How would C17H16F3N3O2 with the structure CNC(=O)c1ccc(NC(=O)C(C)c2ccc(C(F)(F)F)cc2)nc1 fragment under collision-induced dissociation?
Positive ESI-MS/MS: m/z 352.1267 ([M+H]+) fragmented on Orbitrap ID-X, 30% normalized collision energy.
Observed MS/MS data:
152.0815:1.000 C7H10N3O+
153.0658:0.028
162.0660:0.092 C8H8N3O+
173.0572:0.363 C9H8F3+
334.1158:0.036 C17H15F3N3O+
352.1269:0.108 C17H17F3N3O2+
